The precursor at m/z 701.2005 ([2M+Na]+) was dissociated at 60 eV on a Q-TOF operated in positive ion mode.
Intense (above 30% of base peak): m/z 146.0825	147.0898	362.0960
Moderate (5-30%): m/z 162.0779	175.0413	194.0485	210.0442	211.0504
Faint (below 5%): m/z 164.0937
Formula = C15H18FN3O3S
Precursor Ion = C30H36F2N6NaO6S2+
Rdbe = 8
Smiles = CC(C)Cn1cnc(S(=O)(=O)N2CCOc3cccc(F)c32)c1
